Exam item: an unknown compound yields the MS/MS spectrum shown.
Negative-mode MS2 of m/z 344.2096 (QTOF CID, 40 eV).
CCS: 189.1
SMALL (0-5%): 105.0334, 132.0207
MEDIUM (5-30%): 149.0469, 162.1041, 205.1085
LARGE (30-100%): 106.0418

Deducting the [M-H]- adduct from the precursor gives 344.2096 + 1.0073 = 345.2169 Da.
Formula: C18H27N5O2, +1.2 ppm, RDBE 8 (one of 18 candidates at 10 ppm).
Peak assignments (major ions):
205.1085 C10H13N4O-, loss of C8H13NO
162.1041 C9H12N3-, loss of C9H14N2O2
149.0469 C6H5N4O-, loss of C12H21NO
132.0207 C6H2N3O-, loss of C12H24N2O
106.0418 C5H4N3-, loss of C13H22N2O2
Substructure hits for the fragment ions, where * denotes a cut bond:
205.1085 *NC(=O)Nc1cc(C#N)cn1C(C)(C)C
162.1041 *Nc1cc(C#N)cn1C(C)(C)C
149.0469 *NC(=O)Nc1cc(C#N)cn1*
132.0207 *C(=O)Nc1cc(C#N)cn1*
Annotation: C1CCCCN1C(=O)CCNC(=O)Nc1cc(C#N)cn1C(C)(C)C, C18H27N5O2
